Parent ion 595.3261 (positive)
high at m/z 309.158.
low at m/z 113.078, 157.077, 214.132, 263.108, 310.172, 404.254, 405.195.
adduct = [2M+Na]+
neutral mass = 286.1681
formula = C17H22N2O2
precursor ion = C34H44N4NaO4+
smiles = C1Cc2ccccc2CN(C(=O)C2CCCC(=O)N2C)C1
instrument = Bruker timsTOF Pro 2
collision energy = 60 eV
ccs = 239.0
